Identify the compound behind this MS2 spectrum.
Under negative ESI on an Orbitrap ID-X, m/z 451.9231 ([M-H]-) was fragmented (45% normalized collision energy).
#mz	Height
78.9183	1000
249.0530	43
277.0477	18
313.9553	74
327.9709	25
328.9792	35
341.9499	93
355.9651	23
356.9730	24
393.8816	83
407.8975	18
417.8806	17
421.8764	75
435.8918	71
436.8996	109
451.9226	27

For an [M-H]- ion, the uncharged species has mass 451.9231 + 1.0073 = 452.9304 Da.
The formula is C16H13Br2N3O3 (-4.4 ppm, RDBE 11).
Fragment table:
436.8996 C15H9Br2N3O3-, loss of a methyl radical (CH3)
435.8918 C15H8Br2N3O3-, loss of CH4
421.8764 C14H6Br2N3O3-, loss of C2H6
393.8816 C13H6Br2N3O2-, loss of C3H6O
78.9183 Br-, loss of C16H12BrN3O3; bromide
Substructures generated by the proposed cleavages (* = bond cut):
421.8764 *Oc1cc2ncnc(Nc3cc(Br)c(O)c(Br)c3)c2cc1O*
Which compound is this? WHI-P97, C16H13Br2N3O3, SMILES COc1cc2ncnc(Nc3cc(Br)c(O)c(Br)c3)c2cc1OC.
